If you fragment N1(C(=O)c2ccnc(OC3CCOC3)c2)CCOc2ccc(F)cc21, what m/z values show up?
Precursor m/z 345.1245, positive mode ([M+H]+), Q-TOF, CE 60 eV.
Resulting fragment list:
77.0270 12
94.0294 16
95.0371 100
122.0245 11
138.0358 16
152.0516 7
153.0590 9
219.0581 4
CCS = 177.0
